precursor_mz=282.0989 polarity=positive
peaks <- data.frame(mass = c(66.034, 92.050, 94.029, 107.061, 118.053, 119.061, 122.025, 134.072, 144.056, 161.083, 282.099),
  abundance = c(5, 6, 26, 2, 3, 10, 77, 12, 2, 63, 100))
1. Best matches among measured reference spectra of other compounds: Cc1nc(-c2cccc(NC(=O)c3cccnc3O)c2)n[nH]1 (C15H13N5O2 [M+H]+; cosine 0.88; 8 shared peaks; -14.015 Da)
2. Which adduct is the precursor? [M+H]+
3. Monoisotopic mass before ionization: 281.0913
4. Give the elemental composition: C14H11N5O2
5. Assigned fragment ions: 161.083 C8H9N4+; 122.025 C6H4NO2+; 94.029 C5H4NO+; 92.050 C6H6N+; 66.034 C4H4N+
6. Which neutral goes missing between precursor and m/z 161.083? C6H3NO2
7. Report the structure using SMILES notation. [nH]1cnnc1-c1cccc(NC(=O)c2ccc(O)nc2)c1
8. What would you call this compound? 6-hydroxy-N-[3-(4H-1,2,4-triazol-3-yl)phenyl]pyridine-3-carboxamide
9. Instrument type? Bruker timsTOF Pro 2
10. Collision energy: 20/40/60 eV combined
11. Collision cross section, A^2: 172.4
